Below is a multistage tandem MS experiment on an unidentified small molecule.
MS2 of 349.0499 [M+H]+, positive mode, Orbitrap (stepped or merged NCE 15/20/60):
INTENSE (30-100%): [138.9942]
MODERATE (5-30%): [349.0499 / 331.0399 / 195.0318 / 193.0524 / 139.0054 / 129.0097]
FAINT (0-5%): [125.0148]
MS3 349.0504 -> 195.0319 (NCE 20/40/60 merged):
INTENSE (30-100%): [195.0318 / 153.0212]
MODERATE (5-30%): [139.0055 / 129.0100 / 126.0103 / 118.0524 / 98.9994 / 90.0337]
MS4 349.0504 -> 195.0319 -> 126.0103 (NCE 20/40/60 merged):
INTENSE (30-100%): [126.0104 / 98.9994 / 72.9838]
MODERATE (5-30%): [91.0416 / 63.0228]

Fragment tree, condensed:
C17H15Cl2N2O2+ -(C8H7ClO)-> C9H8ClN2O+ -(C3H3NO)-> C6H5ClN+
FORMULA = C17H14Cl2N2O2
SMILES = CC1=NN(C(=O)c2ccccc2Cl)C(O)(c2ccc(Cl)cc2)C1
